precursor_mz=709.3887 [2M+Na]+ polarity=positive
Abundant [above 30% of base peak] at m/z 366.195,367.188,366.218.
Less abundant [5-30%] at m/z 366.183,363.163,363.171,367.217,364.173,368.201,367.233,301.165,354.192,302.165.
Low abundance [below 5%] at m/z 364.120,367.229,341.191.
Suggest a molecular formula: C18H25N5O2. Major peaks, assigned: 301.165 C16H21N4O2+. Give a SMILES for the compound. Cc1nn(C)c2ncc(NC(=O)N3CCCC3C3CCOCC3)cc12. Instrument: Bruker timsTOF Pro 2. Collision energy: 40 eV. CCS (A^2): 256.4.
